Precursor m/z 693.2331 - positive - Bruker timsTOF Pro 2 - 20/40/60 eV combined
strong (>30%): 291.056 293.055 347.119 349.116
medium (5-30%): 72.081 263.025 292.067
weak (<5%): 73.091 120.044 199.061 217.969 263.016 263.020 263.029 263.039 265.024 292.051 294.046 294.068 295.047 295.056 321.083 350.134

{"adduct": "[2M+H]+", "formula": "C15H23ClN2O3S", "smiles": "CCN(CC)S(=O)(=O)c1cc(C(=O)NC(C)(C)C)ccc1Cl"}
